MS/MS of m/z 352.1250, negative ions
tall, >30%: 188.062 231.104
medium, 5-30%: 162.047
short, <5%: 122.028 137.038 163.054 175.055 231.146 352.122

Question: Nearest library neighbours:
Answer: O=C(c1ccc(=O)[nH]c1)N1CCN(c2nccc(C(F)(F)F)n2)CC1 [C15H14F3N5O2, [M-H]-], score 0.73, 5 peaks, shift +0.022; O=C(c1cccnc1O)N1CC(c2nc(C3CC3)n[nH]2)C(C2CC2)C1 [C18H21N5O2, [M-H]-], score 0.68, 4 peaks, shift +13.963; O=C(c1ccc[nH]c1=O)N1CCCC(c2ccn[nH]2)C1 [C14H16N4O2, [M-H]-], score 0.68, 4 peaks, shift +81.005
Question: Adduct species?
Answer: [M-H]-
Question: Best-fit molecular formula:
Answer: C15H20FN5O2S
Question: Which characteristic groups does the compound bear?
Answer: sulfonamide; benzene ring; piperazine; pyrimidine; aryl fluoride
Question: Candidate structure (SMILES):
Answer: c1cc(F)c2ncnc(N3CCN(S(=O)(=O)NC(C)C)CC3)c2c1
Question: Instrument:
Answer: Orbitrap ID-X
Question: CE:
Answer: NCE 30%
